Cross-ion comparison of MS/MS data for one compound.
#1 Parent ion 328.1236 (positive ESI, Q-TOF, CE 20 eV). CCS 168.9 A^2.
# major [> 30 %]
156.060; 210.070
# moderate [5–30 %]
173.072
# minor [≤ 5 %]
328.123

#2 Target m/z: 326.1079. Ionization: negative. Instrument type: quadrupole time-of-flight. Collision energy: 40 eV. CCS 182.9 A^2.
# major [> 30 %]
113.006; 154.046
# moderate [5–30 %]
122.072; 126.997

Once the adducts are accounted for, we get 327.1163 from 328.1236 as [M+H]+; 327.1152 from 326.1079 as [M-H]-.
Q: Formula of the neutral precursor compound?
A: C16H17N5OS
Q: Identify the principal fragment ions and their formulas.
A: from the [M+H]+ precursor, 210.070 C9H12N3OS+; 173.072 C10H9N2O+; 156.060 C6H10N3S+
Q: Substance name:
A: N-(2-cyanophenyl)-3-{[5-methyl-4-(prop-2-en-1-yl)-4H-1,2,4-triazol-3-yl]sulfanyl}propanamide
Q: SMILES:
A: c1(NC(=O)CCSc2nnc(C)n2CC=C)ccccc1C#N
